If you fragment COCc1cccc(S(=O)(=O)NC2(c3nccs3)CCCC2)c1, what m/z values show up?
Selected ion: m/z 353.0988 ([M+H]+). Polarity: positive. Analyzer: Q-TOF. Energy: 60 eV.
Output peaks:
mz,intensity,formula
86.0062,89,C3H4NS+
89.0392,3,C7H5+
91.0544,2,C7H7+
98.0063,19,C4H4NS+
118.0658,8,
119.0731,3,
123.0145,10,C6H5NS+
124.0223,22,C6H6NS+
136.0223,9,C7H6NS+
137.0300,13,C7H7NS+
150.0381,13,C8H8NS+
152.0537,100,C8H10NS+
Ion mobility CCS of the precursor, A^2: 177.8
